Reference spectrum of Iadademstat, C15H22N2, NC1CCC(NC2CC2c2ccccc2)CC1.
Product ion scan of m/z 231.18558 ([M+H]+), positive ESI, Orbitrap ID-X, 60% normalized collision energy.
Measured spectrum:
53.03850 24
56.04939 141
79.05409 155
81.06971 999
91.05410 50
98.09632 420
115.05418 111
117.06984 150
